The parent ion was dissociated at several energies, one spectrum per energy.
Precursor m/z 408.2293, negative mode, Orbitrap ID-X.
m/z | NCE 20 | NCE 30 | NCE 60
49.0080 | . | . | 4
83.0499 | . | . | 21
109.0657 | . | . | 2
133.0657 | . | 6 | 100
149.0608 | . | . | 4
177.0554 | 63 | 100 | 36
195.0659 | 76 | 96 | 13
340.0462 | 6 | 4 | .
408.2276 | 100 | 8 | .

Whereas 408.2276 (C24H30N3O3-) is the most intense fragment under gentle conditions, 133.0657 (C9H9O-) prevails under harsh ones.
Question: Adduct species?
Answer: [M-H]-
Question: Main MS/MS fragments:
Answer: 177.0554 C10H9O3-, 133.0657 C9H9O-, 83.0499 C5H7O-
Question: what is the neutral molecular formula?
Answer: C24H31N3O3
Question: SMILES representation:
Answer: CC(C)c1cc(C(=O)N2Cc3ccc(CN4CCN(C)CC4)cc3C2)c(O)cc1O
Question: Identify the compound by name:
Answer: Onalespib
